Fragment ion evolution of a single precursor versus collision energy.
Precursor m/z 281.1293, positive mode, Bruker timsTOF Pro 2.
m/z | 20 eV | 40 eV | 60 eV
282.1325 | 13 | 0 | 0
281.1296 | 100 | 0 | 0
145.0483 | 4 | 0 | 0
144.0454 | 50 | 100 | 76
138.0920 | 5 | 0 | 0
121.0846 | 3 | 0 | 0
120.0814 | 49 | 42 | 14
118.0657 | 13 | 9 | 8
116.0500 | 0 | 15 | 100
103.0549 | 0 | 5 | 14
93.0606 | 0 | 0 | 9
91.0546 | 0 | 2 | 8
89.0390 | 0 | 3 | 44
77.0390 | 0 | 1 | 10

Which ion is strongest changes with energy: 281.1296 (C17H17N2O2+) at the low end, 116.0500 (C8H6N+) at the high end.
{"adduct": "[M+H]+", "fragments": "144.0454 C9H6NO+; 120.0814 C8H10N+; 118.0657 C8H8N+; 116.0500 C8H6N+; 103.0549 C8H7+; 89.0390 C7H5+; 77.0390 C6H5+", "formula": "C17H16N2O2", "smiles": "OCCc1ccc(NC(=O)c2c[nH]c3ccccc23)cc1", "name": "N-[4-(2-hydroxyethyl)phenyl]-1H-indole-3-carboxamide"}
